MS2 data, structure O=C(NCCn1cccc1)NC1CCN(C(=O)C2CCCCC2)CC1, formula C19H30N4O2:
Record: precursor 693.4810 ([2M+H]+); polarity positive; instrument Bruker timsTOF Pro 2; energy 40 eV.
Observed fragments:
84.0823;26
111.0908;103
127.0850;62
211.1783;205
211.2010;37
237.1626;193
237.1719;53
347.2458;999
